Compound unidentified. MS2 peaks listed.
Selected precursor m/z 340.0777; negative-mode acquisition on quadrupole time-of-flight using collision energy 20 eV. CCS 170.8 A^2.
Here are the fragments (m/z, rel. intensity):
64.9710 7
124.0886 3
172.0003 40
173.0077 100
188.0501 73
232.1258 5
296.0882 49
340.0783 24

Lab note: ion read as [M-H]-, so M = 340.0777 + 1.0073 = 341.0850 Da.
Entry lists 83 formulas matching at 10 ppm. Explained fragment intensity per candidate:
C14H16FN3O4S +1.2 ppm, 100%
C11H17F2N3O5S -2.1 ppm, 100%
C10H21ClN5O2PS +2.2 ppm, 100%
C12H21FNO5PS -3.6 ppm, 100%
Fragment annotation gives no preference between C14H16FN3O4S and C11H17F2N3O5S; C14H16FN3O4S is the formula (+1.2 ppm, RDBE 8).
Fragment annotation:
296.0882 C13H15FN3O2S-, loss of carbon dioxide (CO2)
188.0501 C6H10N3O2S-, loss of C8H5FO2
173.0077 C7H6FO2S-, loss of C7H9N3O2
64.9710 HO2S-, loss of C14H14FN3O2
Spectrum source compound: CCN(c1cnn(C)c1)S(=O)(=O)c1cc(F)c(C)c(C(=O)O)c1, C14H16FN3O4S.
